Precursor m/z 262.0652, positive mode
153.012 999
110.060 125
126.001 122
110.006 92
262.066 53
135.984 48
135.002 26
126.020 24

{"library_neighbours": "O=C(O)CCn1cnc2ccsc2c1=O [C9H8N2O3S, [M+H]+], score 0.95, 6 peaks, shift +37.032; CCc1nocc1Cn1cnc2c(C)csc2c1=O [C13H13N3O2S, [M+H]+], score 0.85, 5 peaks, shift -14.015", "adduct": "[M+H]+", "formula": "C12H11N3O2S", "rdbe": "9", "smiles": "Cc1noc(C)c1Cn1cnc2ccsc2c1=O", "name": "3-[(3,5-dimethyl-1,2-oxazol-4-yl)methyl]-3H,4H-thieno[3,2-d]pyrimidin-4-one", "instrument": "Bruker timsTOF Pro 2", "collision_energy": "20/40/60 eV combined", "ccs": "214.4"}
